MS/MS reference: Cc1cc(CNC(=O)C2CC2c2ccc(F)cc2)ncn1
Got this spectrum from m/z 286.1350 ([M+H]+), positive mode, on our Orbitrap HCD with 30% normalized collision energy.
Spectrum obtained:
strong (>30%): 124.0870 [C6H10N3+] 163.0555 [C10H8FO+]
medium (5-30%): 123.0791 [C6H9N3+] 135.0605 [C9H8F+] 173.0512 268.1248 [C16H15FN3+]
weak (<5%): 108.0683 [C6H8N2+] 241.1138 286.1357 [C16H17FN3O+]
